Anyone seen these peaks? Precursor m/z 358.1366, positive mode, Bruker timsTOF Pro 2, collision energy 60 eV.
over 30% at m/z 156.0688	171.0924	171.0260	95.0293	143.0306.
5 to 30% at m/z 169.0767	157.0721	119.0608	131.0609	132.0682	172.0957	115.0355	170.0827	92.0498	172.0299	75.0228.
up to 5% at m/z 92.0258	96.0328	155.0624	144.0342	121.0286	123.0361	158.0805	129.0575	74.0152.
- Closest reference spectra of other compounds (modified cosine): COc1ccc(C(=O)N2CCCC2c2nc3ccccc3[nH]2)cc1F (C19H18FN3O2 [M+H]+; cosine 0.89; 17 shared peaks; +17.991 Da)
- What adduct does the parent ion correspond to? [M+H]+
- Which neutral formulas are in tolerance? C19H17F2N3O2 (+1.2 ppm), C11H24FN5O3S2 (-3.2 ppm), C17H25ClNO3P (+9.1 ppm); 76 CHNOPSFCl formulas within 10 ppm
- Which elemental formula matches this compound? C19H17F2N3O2
- Top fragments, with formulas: 171.0260 C8H5F2O2+, 143.0306 C7H5F2O+, 95.0293 C6H4F+
- Resolved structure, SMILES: O=C(c1cccc(OC(F)F)c1)N1CCCC1c1nc2ccccc2[nH]1
- Name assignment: 2-{1-[3-(difluoromethoxy)benzoyl]pyrrolidin-2-yl}-1H-1,3-benzodiazole
